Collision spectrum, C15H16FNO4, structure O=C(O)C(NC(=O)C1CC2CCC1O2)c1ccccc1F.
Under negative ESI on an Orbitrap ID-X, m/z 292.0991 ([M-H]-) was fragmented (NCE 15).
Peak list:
[280.0984, 15][C14H15FNO4-]  [248.1085, 100][C14H15FNO2-]  [230.0980, 10][C14H13FNO-]  [228.1024, 21][C14H14NO2-]  [210.0917, 5][C14H12NO-]  [152.0711, 3][C8H10NO2-]  [131.0371, 3][C8H5NO-]  [122.0606, 4][C7H8NO-]
